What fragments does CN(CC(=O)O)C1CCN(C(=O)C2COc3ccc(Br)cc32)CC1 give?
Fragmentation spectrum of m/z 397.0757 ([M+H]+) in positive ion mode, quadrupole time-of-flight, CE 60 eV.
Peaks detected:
84.0810 14 C5H10N+
103.0629 2 C4H9NO2+
118.0413 100 C8H6O+
196.9596 10 C8H6BrO+
CCS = 178.9
